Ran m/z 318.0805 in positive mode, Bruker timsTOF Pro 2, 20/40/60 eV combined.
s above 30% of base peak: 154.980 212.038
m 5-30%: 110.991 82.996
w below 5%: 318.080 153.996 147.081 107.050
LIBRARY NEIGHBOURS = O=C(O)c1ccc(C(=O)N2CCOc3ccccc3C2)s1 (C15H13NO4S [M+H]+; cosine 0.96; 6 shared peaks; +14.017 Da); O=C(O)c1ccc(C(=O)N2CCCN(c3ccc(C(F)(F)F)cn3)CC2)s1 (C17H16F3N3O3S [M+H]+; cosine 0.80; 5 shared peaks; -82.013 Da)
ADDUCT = [M+H]+
FORMULA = C16H15NO4S
PRECURSOR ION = C16H16NO4S+
SMILES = CC1COc2ccccc2CN1C(=O)c1ccc(C(=O)O)s1
